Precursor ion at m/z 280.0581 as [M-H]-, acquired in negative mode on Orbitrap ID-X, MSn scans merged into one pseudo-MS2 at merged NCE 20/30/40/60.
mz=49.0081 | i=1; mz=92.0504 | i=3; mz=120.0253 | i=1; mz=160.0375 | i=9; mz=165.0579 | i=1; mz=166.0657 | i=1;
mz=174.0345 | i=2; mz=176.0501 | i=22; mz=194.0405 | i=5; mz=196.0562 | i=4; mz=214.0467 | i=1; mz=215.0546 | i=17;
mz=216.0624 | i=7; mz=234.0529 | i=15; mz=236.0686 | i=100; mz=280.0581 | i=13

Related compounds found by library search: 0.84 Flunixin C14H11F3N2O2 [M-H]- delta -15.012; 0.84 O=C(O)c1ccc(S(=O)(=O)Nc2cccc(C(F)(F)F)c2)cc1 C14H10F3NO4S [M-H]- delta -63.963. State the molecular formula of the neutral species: C14H10F3NO2. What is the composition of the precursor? C14H9F3NO2-. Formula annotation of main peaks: 236.0686 C13H9F3N-, 215.0546 C13H7F2N-, 176.0501 C13H6N-. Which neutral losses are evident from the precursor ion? CO2 (carbon dioxide) to 236.0686. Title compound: flufenamic acid. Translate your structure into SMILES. O=C(O)c1ccccc1Nc1cccc(C(F)(F)F)c1.
